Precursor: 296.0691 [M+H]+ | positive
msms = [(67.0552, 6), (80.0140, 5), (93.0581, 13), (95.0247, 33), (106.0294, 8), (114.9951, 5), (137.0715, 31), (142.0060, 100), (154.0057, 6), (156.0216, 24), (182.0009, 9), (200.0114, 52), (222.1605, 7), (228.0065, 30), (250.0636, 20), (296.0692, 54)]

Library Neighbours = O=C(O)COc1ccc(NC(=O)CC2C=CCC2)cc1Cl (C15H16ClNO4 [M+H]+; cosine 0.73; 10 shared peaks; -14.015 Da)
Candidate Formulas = C9H11F2N3O6 (+0.8 ppm), C10H15F2N3OS2 (-2.2 ppm), C14H14ClNO4 (+2.3 ppm), C8H12F2N5O3P (-9.3 ppm); 53 CHNOPSFCl formulas within 10 ppm
Formula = C14H14ClNO4
Fragments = 250.0636 C13H13ClNO2+; 228.0065 C9H7ClNO4+; 200.0114 C8H7ClNO3+; 156.0216 C7H7ClNO+; 142.0060 C6H5ClNO+
Groups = carboxylic acid, amide, benzene ring, aryl chloride
Name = 2-[2-chloro-4-(cyclopent-3-ene-1-amido)phenoxy]acetic acid
Smiles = O=C(O)COc1ccc(NC(=O)C2CC=CC2)cc1Cl
Instrument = Bruker timsTOF Pro 2
Collision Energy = 20/40/60 eV combined
Ccs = 172.2
